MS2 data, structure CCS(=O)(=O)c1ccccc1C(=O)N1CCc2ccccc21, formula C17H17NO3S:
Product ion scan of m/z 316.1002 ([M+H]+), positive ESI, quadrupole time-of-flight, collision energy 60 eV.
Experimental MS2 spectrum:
> 76.031 [35]
> 77.038 [11]
> 97.011 [24]
> 104.026 [100]
> 113.006 [17]
> 121.029 [13]
> 151.993 [18]
> 168.996 [47]
CCS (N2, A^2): 165.8
